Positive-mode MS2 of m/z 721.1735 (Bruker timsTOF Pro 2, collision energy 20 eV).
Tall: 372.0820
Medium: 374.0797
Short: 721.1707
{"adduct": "[2M+Na]+", "formula": "C16H19N3O2S2", "precursor_ion": "C32H38N6NaO4S4+"}
